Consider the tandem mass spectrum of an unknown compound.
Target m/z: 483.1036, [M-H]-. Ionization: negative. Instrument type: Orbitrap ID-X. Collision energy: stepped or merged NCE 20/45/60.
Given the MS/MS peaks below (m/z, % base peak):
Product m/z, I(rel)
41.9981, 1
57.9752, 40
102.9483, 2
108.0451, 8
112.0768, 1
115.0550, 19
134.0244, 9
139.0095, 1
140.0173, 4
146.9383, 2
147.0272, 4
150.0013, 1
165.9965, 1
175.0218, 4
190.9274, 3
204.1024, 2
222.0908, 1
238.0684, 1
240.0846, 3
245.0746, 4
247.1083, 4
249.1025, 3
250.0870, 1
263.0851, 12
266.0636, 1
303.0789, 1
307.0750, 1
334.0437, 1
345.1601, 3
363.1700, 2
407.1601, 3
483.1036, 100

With [M-H]- as the ion type, we get M = 483.1036 + 1.0073 = 484.1109.
235 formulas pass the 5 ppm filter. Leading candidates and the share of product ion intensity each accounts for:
C13H26ClN10O2PS2 +0.2 ppm, 95%
C17H21FN8O4S2 -0.5 ppm, 97%
C24H24N2O5S2 -3.7 ppm, 95%
Tie-break: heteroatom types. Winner C24H24N2O5S2 (-3.7 ppm, RDBE 14); runner-up C17H21FN8O4S2 needs more element kinds.
Taking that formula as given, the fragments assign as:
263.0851 C13H15N2O2S-, loss of C11H8O3S
245.0746 C13H13N2OS-, loss of C11H10O4S
140.0173 C6H6NOS-, loss of C18H17NO4S
134.0244 C7H4NO2-, loss of C17H19NO3S2
115.0550 C9H7-, loss of C15H16N2O5S2
108.0451 C6H6NO-, loss of C18H17NO4S2
57.9752 CNS-, loss of C23H23NO5S
Structural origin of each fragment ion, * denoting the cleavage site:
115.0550 *C(*)=Cc1ccc(C)cc1
108.0451 *Nc1ccc(*)c(O)c1
With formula C24H24N2O5S2, the structure that explains the spectrum is Cc1ccc(C=C2SC(=S)N(CCCCCC(=O)Nc3ccc(C(=O)O)c(O)c3)C2=O)cc1.
